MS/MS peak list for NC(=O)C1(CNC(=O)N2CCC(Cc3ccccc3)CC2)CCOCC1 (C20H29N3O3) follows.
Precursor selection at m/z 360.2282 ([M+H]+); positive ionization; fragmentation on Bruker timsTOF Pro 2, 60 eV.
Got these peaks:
MAJOR, >30%: [91.055 [C7H7+]]
MODERATE, 5-30%: [115.055 [C9H7+] 117.071 [C9H9+] 131.086 [C10H11+]]
MINOR, <5%: [97.066 [C6H9O+] 105.071 [C8H9+] 129.071 [C10H9+] 176.144 [C12H18N+] 202.123 [C13H16NO+]]
